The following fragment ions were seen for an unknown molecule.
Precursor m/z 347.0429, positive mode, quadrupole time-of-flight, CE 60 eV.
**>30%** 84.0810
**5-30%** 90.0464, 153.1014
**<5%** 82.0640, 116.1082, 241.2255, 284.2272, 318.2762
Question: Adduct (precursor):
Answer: [M+H]+
Question: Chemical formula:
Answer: C13H19BrN2O2S
Question: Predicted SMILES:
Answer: Cc1cc(S(=O)(=O)N(C)C2CCNCC2)ccc1Br
